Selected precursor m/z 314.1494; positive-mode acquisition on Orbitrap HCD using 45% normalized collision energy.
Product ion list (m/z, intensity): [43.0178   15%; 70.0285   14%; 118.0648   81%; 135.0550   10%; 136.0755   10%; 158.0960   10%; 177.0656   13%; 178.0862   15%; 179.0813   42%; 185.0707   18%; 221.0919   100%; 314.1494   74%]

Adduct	[M+H]+
Neutral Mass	313.1426
Fragments	221.0919 C11H13N2O3+, 185.0707 C11H9N2O+, 179.0813 C9H11N2O2+, 70.0285 C3H4NO+, 43.0178 C2H3O+
Formula	C17H19N3O3
Smiles	CC(=O)c1c(N2CCOCC2)nc(=O)n(-c2ccccc2)c1C
